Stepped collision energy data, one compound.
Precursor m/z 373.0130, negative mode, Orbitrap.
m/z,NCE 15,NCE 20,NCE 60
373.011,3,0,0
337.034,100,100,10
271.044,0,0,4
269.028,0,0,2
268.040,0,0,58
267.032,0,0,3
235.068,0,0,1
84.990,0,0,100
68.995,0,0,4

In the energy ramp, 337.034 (C16H9ClF3N2O-) starts as the base peak and 84.990 (CF3O-) ends as it.
Q: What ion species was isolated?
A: [M+Cl]-
Q: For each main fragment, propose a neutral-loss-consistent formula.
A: 337.034 C16H9ClF3N2O-, 84.990 CF3O-
Q: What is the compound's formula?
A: C16H10ClF3N2O
Q: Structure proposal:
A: FC(F)(F)Oc1ccc(Nc2ccc3cccc(Cl)c3n2)cc1
